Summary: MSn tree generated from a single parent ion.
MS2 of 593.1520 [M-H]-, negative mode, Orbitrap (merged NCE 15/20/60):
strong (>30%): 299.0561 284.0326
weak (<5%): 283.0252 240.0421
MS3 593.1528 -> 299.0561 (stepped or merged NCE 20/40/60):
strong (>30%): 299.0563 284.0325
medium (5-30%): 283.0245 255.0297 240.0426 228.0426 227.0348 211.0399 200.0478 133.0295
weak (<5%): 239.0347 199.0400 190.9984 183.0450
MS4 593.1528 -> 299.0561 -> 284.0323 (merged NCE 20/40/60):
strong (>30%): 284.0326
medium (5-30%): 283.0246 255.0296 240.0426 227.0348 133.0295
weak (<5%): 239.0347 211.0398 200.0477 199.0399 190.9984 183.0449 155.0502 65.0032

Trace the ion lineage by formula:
C27H29O15- -(C11H18O9)-> C16H11O6- -(CH3)-> C15H8O6-
Formula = C27H30O15
Class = Phenylpropanoids and polyketides / Isoflavonoids
Smiles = COc1c(OC2OC(COC3OCC(O)C(O)C3O)C(O)C(O)C2O)cc2occ(-c3ccc(O)cc3)c(=O)c2c1O
Name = Tectorigenin 7-O-xylosylglucoside
